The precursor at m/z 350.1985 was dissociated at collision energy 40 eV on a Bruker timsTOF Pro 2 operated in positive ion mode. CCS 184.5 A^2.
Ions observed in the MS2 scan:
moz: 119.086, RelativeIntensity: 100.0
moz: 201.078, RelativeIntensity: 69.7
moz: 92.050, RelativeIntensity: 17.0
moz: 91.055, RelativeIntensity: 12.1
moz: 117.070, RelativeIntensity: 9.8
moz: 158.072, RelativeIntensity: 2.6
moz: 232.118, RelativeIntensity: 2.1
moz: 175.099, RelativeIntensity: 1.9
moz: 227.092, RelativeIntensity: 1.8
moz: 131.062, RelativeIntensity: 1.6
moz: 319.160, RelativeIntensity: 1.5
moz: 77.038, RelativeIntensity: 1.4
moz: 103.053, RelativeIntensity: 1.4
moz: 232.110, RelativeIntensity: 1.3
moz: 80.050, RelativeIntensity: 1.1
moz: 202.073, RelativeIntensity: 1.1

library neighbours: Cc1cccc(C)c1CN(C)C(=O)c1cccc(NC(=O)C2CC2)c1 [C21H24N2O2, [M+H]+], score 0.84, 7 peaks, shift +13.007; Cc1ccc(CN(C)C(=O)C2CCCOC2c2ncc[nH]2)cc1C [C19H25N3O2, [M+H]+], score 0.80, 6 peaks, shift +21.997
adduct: [M+H]+
formula: C20H23N5O
rdbe: 12
smiles: N(C(=O)N(C)C(C)c1ccc(C)cc1)c1ccn(Cc2ccccn2)n1
